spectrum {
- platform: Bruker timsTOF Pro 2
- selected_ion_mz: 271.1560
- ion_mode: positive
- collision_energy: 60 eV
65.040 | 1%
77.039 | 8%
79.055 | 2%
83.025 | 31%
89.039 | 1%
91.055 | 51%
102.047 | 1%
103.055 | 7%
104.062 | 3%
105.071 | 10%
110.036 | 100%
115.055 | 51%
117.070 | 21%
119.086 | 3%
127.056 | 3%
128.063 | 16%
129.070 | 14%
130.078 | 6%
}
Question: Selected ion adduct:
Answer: [M+H]+
Question: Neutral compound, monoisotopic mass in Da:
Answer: 270.1481
Question: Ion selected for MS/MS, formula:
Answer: C15H19N4O+
Question: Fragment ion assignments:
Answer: 129.070 C10H9+, 128.063 C10H8+, 117.070 C9H9+, 115.055 C9H7+, 110.036 C4H4N3O+, 105.071 C8H9+, 91.055 C7H7+, 77.039 C6H5+
Question: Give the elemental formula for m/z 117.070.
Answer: C9H9+
Question: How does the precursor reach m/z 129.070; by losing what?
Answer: C5H10N4O
Question: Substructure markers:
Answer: 91.055 = benzyl/tropylium; 77.039 = phenyl
Question: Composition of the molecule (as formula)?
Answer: C15H18N4O
Question: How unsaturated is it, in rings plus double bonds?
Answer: 9
Question: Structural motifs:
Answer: amide; benzene ring
Question: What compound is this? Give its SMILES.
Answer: Cn1cnc(C(=O)N2CCCc3ccccc3CC2)n1
